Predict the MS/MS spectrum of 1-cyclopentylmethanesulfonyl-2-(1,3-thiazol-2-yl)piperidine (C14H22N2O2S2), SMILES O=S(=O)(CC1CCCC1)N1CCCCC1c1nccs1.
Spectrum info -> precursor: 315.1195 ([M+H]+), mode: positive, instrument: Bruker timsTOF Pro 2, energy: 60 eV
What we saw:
Peak m/z,Rel. Int.
67.0542,6
83.0853,11
84.0814,100
86.0062,73
98.0070,15
99.0136,12
112.0226,12
123.0146,19
124.0224,14
136.0227,8
138.0372,20
152.0547,8
Collision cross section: 169.4
